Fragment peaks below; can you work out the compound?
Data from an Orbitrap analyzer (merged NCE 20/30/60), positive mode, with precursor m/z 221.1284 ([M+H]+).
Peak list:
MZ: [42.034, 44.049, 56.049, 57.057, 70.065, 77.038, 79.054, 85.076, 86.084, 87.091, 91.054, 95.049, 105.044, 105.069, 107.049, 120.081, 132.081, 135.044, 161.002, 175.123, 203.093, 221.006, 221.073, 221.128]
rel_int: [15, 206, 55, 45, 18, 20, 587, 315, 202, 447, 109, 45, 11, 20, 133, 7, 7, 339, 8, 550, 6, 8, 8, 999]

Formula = C12H16N2O2
Smiles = O=C(O)C(c1ccccc1)N1CCNCC1
